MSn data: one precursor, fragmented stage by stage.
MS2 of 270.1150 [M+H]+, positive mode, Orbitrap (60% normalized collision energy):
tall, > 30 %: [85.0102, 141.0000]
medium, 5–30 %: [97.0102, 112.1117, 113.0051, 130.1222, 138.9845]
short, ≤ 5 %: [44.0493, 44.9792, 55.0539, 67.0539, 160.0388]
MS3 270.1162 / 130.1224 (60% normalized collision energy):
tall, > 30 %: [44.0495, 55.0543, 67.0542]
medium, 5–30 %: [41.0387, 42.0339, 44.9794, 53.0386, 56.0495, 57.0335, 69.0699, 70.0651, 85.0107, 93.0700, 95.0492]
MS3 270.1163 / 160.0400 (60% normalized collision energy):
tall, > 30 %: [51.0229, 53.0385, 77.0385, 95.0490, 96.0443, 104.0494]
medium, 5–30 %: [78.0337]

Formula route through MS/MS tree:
C13H20NO3S+, minus C6H4O2S gives C7H16NO+
formula	C13H19NO3S
smiles	O=C(O)c1sccc1CN1CCCCCC1CO
